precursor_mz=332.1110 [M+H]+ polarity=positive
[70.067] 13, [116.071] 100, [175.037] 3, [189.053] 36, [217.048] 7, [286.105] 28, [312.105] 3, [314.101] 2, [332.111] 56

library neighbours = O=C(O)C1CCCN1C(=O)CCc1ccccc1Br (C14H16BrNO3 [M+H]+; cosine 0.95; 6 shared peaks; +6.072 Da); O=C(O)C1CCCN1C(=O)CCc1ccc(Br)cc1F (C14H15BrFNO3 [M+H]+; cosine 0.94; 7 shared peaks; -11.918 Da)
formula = C15H16F3NO4
precursor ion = C15H17F3NO4+
fragments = 286.105 C14H15F3NO2+; 217.048 C10H8F3O2+; 189.053 C9H8F3O+; 116.071 C5H10NO2+; 70.067 C4H8N+
neutral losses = CH2O2 (formic acid (or H2O + CO)) to 286.105
diagnostic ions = 70.067 = pyrrolinium (proline/pyrrolidine immonium)
smiles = O=C(O)C1CCCN1C(=O)CCc1ccccc1OC(F)(F)F
instrument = Bruker timsTOF Pro 2
collision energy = 20 eV
ccs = 166.1
